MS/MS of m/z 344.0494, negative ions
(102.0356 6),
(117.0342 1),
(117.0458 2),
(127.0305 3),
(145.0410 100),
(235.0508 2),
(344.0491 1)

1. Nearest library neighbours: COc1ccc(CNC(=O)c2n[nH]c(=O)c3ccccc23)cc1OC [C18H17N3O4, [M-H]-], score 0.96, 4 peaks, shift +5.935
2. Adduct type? [M-H]-
3. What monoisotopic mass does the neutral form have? 345.0561
4. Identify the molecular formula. C16H9F2N3O4
5. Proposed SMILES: O=C(Nc1ccc2c(c1)OC(F)(F)O2)c1n[nH]c(=O)c2ccccc12
6. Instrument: Bruker timsTOF Pro 2
7. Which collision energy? 40 eV
8. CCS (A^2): 175.9
